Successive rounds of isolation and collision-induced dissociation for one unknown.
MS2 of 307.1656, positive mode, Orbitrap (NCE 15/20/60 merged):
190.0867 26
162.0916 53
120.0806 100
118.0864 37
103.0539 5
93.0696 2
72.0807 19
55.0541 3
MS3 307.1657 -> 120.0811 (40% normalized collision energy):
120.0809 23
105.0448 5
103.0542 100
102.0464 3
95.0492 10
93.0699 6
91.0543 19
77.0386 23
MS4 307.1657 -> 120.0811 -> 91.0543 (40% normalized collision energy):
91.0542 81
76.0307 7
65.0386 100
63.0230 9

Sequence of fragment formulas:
C16H23N2O4+ -(C8H13NO4)-> C8H10N+ -(CH3N)-> C7H7+
1. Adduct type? [M+H]+
2. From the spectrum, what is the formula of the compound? C16H22N2O4
3. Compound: acetyl-phenylalanylvaline
4. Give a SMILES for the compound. O=C(O)C(NC(=O)C(Cc1ccccc1)NC(C)=O)C(C)C
